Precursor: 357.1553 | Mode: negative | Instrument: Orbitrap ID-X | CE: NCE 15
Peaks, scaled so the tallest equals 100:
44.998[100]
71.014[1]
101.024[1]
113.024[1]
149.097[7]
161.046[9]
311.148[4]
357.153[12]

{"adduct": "[M+HCOO]-", "formula": "C16H24O6", "smiles": "Cc1ccc(C(C)C)c(OC2OC(CO)C(O)C(O)C2O)c1", "name": "Thymol beta-D-glucopyranoside", "reported_from": "Chiliadenus montanus"}
